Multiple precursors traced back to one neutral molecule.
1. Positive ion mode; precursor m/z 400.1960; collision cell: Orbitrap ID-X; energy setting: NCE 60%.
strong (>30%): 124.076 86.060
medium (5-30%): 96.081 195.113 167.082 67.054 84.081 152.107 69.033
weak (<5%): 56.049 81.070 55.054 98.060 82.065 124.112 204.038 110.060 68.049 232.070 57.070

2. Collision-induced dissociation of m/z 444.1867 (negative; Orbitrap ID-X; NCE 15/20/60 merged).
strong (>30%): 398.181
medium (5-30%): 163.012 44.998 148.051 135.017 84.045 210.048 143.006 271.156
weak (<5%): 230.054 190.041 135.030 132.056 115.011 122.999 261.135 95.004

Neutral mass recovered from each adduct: 399.1887 from 400.1960 as [M+H]+; 399.1885 from 444.1867 as [M+HCOO]-.
1. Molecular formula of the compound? C18H24F3N5O2
2. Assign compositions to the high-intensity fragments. from the [M+H]+ precursor, 195.113 C10H15N2O2+, 167.082 C8H11N2O2+, 124.076 C7H10NO+, 96.081 C6H10N+, 86.060 C4H8NO+
3. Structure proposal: C1(N2CCCC2=O)CCN(C(=O)Nc2cn(CC(F)(F)F)nc2C2CC2)CC1
